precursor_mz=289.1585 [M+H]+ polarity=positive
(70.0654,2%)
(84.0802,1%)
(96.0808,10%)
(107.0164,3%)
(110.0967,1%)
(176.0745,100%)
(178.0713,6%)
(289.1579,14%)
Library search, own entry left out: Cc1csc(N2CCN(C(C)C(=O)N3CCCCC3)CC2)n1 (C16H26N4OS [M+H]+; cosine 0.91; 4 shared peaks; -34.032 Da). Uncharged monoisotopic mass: 288.1508. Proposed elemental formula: C13H24N2O3S. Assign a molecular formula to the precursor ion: C13H25N2O3S+. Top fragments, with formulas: 176.0745 C7H14NO2S+, 96.0808 C6H10N+. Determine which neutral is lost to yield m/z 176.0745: C6H11NO. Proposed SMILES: CC(C(=O)N1CCCCC1)N1CCCS(=O)(=O)CC1. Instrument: Bruker timsTOF Pro 2. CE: stepped 20/40/60 eV. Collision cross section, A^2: 165.6.
